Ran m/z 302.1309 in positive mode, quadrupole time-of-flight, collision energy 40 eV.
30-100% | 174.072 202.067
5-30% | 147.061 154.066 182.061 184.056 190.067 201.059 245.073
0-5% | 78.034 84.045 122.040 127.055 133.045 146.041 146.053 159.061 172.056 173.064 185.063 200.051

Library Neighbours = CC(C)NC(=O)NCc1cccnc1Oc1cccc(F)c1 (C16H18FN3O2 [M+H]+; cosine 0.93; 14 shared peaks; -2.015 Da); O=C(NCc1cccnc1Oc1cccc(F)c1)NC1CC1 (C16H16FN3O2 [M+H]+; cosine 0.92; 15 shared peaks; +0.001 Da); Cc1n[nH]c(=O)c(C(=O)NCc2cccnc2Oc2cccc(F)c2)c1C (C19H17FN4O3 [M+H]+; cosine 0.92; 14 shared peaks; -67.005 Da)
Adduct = [M+H]+
Neutral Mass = 301.1227
Formula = C16H16FN3O2
Precursor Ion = C16H17FN3O2+
Smiles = O=C(NCc1cccnc1Oc1cccc(F)c1)N1CCC1
